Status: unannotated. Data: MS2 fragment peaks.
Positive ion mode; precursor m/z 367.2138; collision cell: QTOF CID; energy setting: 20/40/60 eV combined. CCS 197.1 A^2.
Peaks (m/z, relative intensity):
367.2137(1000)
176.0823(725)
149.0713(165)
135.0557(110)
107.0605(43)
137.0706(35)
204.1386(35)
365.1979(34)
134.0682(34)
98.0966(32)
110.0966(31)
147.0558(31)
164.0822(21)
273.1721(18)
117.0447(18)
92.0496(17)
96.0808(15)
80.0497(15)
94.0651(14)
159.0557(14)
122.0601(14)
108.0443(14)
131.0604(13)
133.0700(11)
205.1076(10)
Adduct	[M+H]+
Formula	C21H26N4O2
Groups	tertiary amine, aniline nitrogen, benzene ring, piperidine, furan, pyrimidine
Smiles	Cc1oc2nc(CN3CCC(COc4ccccc4)CC3)nc(N)c2c1C
